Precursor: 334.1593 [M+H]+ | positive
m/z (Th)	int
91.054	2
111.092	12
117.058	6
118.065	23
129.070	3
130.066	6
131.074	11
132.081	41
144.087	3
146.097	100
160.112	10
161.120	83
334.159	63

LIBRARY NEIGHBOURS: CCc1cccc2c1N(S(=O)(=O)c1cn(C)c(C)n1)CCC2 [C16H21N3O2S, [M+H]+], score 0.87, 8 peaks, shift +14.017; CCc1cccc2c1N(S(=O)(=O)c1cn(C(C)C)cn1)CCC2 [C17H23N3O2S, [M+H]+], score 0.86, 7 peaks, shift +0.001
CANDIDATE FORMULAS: C11H22F3N3O5 (+2.6 ppm), C17H23N3O2S (+2.8 ppm), C12H24ClN7S (+5.3 ppm), C10H24FN3O8 (-8.2 ppm); 47 CHNOPSFCl formulas within 10 ppm
FORMULA: C17H23N3O2S
FRAGMENTS: 161.120 C11H15N+, 146.097 C10H12N+, 132.081 C9H10N+, 118.065 C8H8N+, 111.092 C6H11N2+
SMILES: CCn1cc(S(=O)(=O)N2CCCC(C)c3ccccc32)nc1C
INSTRUMENT: Bruker timsTOF Pro 2
COLLISION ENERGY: 20/40/60 eV combined
CCS: 176.0
